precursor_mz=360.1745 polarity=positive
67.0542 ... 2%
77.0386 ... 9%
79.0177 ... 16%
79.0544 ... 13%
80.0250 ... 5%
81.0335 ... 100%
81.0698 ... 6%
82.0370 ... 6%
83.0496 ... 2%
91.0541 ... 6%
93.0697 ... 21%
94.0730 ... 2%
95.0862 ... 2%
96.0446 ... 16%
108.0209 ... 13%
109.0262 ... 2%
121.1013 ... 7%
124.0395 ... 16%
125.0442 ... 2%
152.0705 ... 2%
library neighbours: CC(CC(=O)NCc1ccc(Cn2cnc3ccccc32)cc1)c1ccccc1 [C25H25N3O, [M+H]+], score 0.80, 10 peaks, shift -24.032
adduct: [M+H]+
candidate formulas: C11H27ClFN7OS (+0.5 ppm), C19H25N3O2S (+1.3 ppm), C18H27ClFNO3 (+2.4 ppm), C14H20F3N7O (-2.6 ppm), C9H26FN9OS2 (-3.8 ppm); 65 CHNOPSFCl formulas within 10 ppm
formula: C19H25N3O2S
fragments: 93.0697 C7H9+; 81.0335 C5H5O+; 79.0177 C5H3O+
groups: amide; thioether; furan; imidazole
smiles: C1CC2CC1CC2C(C)NC(=O)c1ccc(CSc2nccn2C)o1
name: N-(1-{bicyclo[2.2.1]heptan-2-yl}ethyl)-5-{[(1-methyl-1H-imidazol-2-yl)sulfanyl]methyl}furan-2-carboxamide
instrument: Bruker timsTOF Pro 2
collision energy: 60 eV
ccs: 191.6
